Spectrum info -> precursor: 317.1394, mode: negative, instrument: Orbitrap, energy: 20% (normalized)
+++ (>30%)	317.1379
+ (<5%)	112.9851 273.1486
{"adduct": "[M-H]-", "neutral_mass": "318.1467", "candidate_formulas": "C18H22O5 (-0.1 ppm), C14H18F4N4 (-0.3 ppm), C13H22F4O4 (+3.9 ppm); 21 CHNOPSFCl formulas within 5 ppm", "formula": "C18H22O5", "fragments": "273.1486 C17H21O3-", "class": "Macrolides and analogues / Zearalenones", "np_class": "Polyketides; Macrolides; Zearalenones", "groups": "lactone, ketone, phenol, benzene ring", "smiles": "C1CCC(C)OC(=O)c2c(O)cc(O)cc2C=CCCCC1=O", "name": "Zearalenone", "main_family": "Nectriaceae"}
